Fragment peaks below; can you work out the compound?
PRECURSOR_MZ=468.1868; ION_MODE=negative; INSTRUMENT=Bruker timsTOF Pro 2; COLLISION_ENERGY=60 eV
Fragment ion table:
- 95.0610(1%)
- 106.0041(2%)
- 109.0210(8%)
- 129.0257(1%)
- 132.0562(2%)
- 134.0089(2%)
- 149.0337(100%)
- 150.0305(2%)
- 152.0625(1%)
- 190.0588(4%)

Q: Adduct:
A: [M+HCOO]-
Q: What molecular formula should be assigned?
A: C20H24F3N5O2
Q: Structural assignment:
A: CN(Cc1cn(C)nc1C(F)(F)F)C(=O)NC1CCCN(C(=O)c2ccccc2)C1
Q: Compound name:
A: 1-(1-benzoylpiperidin-3-yl)-3-methyl-3-{[1-methyl-3-(trifluoromethyl)-1H-pyrazol-4-yl]methyl}urea
